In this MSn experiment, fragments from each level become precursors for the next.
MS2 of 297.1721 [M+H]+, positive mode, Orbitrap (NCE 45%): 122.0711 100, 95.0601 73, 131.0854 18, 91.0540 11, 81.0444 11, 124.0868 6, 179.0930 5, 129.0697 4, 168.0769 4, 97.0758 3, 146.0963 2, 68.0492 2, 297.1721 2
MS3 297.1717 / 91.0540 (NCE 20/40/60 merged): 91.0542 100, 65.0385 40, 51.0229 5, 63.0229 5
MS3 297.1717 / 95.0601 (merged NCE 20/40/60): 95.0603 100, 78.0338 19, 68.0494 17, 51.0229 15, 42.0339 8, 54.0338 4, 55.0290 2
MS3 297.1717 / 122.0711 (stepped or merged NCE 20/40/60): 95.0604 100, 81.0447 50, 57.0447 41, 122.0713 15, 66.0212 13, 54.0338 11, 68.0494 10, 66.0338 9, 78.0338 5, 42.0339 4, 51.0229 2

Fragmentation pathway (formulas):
C17H21N4O+, minus C10H14N4O gives C7H7+
C17H21N4O+, minus C12H14N2O gives C5H7N2+
C17H21N4O+, minus C11H13NO gives C6H8N3+
- Elemental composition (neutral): C17H20N4O
- Predicted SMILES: CNc1nc(C)cc(C(=O)N2CCC(c3ccccc3)C2)n1
